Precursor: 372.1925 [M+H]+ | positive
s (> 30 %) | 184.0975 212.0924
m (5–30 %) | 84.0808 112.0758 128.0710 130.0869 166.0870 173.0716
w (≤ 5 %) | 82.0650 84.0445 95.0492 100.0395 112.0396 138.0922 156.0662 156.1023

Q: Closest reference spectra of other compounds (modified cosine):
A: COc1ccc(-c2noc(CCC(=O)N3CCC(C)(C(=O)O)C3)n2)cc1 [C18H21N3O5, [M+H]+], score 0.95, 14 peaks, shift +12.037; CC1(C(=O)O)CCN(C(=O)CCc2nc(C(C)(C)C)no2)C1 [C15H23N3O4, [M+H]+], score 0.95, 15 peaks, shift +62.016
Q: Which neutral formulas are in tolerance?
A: C20H25N3O4 (+1.9 ppm), C13H22FN9O3 (+6.1 ppm), C20H26ClN5 (-6.6 ppm); 60 CHNOPSFCl formulas within 10 ppm
Q: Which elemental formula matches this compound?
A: C20H25N3O4
Q: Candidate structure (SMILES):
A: c1(CCC(=O)N2CCC(C)(C(=O)O)C2)nc(-c2ccc(C(C)C)cc2)no1
Q: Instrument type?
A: Bruker timsTOF Pro 2
Q: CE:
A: 40 eV
Q: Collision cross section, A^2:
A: 199.0
